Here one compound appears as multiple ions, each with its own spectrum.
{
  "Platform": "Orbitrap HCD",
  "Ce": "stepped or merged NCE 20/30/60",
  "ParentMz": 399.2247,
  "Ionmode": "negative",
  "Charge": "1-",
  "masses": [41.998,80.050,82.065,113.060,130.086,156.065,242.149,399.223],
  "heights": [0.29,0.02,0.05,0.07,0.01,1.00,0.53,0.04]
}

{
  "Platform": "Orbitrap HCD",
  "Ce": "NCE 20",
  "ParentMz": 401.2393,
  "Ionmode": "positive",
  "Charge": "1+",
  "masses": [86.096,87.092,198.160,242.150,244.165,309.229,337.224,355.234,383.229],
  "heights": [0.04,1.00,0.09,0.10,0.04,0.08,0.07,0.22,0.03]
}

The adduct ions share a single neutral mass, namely 400.2320 from 399.2247 as [M-H]-; 400.2320 from 401.2393 as [M+H]+.
Q: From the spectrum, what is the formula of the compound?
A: C18H32N4O6
Q: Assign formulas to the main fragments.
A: from the [M-H]- precursor, 41.998 CNO-
Q: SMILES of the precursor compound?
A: C(=O)(NC(C(=O)O)C(C)CC)N1CCN(C(=O)NC(C(=O)O)C(C)CC)CC1
